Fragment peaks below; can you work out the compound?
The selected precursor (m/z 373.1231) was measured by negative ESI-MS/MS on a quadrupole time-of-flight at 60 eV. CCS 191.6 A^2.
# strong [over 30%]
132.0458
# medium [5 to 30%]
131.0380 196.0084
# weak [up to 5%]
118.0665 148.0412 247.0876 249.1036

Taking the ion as [M-H]-, the neutral mass is 373.1231 + 1.0073 = 374.1304 Da.
Elemental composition C19H22N2O4S (+0.9 ppm, RDBE 10), picked from 115 formulas within 10 ppm.
Reading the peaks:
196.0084 C8H6NO3S-, loss of C11H15NO
132.0458 C8H6NO-, loss of C11H15NO3S
131.0380 C8H5NO-, loss of C11H16NO3S
Fragment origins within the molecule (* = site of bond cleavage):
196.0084 *S(=O)(=O)c1ccc2c(c1)CC(=O)N2
132.0458 *c1ccc2c(c1)CC(=O)N2
131.0380 *c1ccc2c(c1)CC(=O)N2
Candidate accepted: Cc1c(COC(C)C)cccc1NS(=O)(=O)c1ccc2c(c1)CC(=O)N2, C19H22N2O4S.
